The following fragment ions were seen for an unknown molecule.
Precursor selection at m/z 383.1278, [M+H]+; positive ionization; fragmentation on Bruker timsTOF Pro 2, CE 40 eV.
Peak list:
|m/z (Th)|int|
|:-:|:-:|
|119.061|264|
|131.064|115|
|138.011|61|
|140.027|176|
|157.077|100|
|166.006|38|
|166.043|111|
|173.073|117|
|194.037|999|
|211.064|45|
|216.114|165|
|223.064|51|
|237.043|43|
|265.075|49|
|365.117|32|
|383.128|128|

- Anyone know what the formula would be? C20H19ClN4O2
- Structure, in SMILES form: O=C(CCn1cnc2ccccc21)NC1CCN(c2ccc(Cl)cc2)C1=O
